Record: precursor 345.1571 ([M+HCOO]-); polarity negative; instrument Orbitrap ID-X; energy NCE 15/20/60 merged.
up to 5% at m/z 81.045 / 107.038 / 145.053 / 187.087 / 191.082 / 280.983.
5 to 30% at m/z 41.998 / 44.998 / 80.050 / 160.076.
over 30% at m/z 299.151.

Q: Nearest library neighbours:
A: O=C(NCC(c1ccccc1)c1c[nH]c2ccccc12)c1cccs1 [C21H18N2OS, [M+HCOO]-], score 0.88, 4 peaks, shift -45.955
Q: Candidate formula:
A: C16H20N4O2
Q: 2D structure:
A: COc1cccc(N2CCN(C(=O)c3[nH]ncc3C)CC2)c1
